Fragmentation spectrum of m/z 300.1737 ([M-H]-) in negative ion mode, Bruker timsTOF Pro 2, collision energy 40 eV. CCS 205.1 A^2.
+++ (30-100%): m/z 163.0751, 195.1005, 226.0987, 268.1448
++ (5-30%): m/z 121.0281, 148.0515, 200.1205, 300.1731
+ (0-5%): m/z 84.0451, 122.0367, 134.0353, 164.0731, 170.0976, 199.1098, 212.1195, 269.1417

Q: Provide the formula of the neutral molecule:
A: C17H23N3O2
Q: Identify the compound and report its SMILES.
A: COC(C)(C)C(=O)Nc1cc(CCc2ccccc2C)n[nH]1
